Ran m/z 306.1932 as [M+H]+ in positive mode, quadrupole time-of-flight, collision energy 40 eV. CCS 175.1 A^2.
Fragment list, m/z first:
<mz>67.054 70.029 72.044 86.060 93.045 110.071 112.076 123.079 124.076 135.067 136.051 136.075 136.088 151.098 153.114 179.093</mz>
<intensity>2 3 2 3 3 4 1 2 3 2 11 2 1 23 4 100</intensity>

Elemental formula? C15H23N5O2
Compound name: 3-cyclopropyl-N-[3-(dimethylamino)-6-methylpyridazin-4-yl]morpholine-4-carboxamide
Annotated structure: Cc1cc(NC(=O)N2CCOCC2C2CC2)c(N(C)C)nn1
